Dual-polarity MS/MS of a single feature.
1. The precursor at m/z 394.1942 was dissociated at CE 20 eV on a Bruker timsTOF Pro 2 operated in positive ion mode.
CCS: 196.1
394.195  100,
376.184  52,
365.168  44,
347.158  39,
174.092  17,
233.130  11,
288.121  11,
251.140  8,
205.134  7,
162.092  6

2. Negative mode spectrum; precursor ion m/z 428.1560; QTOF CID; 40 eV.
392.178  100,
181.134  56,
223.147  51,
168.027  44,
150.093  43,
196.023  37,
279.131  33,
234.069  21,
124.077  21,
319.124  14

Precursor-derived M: 393.1869 from 394.1942 as [M+H]+; 393.1866 from 428.1560 as [M+Cl]-.
{"formula": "C20H25F2N3O3", "fragments": "from the [M+H]+ precursor, 376.184 C20H24F2N3O2+; 365.168 C19H23F2N2O3+; 347.158 C19H21F2N2O2+; 288.121 C17H16F2NO+; 251.140 C13H19N2O3+", "smiles": "CC(=O)NCC12CC(C(=O)NCc3cc(F)cc(F)c3)(C1)C1(CCNCC1)O2"}
